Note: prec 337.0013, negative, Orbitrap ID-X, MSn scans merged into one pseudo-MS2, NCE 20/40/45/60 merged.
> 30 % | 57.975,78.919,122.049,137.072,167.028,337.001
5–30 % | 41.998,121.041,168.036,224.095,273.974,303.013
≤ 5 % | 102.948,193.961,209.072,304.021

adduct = [M-H]-
neutral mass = 338.0088
formula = C14H15BrN2OS
rdbe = 8
smiles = CCc1c(C)[nH]c(SCc2ccc(Br)cc2)nc1=O
